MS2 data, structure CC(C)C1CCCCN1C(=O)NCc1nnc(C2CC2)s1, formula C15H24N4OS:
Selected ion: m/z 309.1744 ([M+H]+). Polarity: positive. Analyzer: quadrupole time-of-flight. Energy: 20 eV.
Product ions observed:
<pre>
[309.174, 44]
[182.039, 100]
[154.123, 95]
[139.033, 8]
[128.144, 54]
[98.060, 2]
</pre>
Ion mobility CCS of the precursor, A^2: 177.3
